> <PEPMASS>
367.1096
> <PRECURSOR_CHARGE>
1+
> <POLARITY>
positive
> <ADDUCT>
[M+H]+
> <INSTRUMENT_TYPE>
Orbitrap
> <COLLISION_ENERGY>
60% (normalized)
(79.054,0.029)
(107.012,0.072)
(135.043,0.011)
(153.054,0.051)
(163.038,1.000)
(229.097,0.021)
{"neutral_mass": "366.1038", "formula": "C20H18N2O3S", "precursor_ion": "C20H19N2O3S+", "fragments": "163.038 C9H7O3+; 107.012 C6H3O2+", "rdbe": "13", "smiles": "Cc1ccc(-c2csc(NC(=O)c3ccc4c(c3)OCCO4)n2)c(C)c1"}
